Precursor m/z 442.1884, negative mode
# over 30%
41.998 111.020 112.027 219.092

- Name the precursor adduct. [M-H]-
- Anyone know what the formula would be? C25H25N5O3
- Annotate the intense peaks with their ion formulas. 219.092 C15H11N2-; 111.020 C4H3N2O2-; 41.998 CNO-
- Groups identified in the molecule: amide; imide; urea; benzene ring; pyridine; pyrrolidine
- Write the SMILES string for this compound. Cc1ccc2nc(-c3cccnc3)cc(C(=O)N3CCCC3CC3(C)NC(=O)NC3=O)c2c1
- Which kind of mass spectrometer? Orbitrap ID-X
- Which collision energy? 60% (normalized)
